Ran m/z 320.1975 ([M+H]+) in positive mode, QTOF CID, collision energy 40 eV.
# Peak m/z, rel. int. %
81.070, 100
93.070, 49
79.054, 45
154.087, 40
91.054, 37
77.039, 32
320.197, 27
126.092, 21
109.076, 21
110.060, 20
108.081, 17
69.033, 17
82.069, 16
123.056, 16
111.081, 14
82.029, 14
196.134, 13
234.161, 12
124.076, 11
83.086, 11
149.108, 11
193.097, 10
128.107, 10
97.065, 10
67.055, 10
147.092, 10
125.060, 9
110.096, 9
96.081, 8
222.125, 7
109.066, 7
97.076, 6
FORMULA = C17H25N3O3
FRAGMENTS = 154.087 C8H12NO2+, 126.092 C7H12NO+, 109.076 C6H9N2+, 93.070 C7H9+, 91.054 C7H7+, 81.070 C6H9+, 79.054 C6H7+, 77.039 C6H5+
SMILES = O1CCCC2(C1)CN(C(=O)C1CCOC1c1cnn(C)c1C)C2
